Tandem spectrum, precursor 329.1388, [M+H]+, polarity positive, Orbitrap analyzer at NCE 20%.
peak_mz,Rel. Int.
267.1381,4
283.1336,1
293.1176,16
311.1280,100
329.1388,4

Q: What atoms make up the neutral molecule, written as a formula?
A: C19H20O5
Q: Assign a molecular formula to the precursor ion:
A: C19H21O5+
Q: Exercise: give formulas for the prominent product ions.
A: 311.1280 C19H19O4+; 293.1176 C19H17O3+; 267.1381 C18H19O2+
Q: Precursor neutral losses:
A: H2O (water) to 311.1280, H4O2 (two waters) to 293.1176
Q: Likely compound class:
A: Benzenoids > Tetralins
Q: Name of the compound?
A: Panglimycin C
Q: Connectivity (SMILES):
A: OC1c2c(O)cccc2C(=O)C2C3=C(CCC21O)CC(C)CC3=O
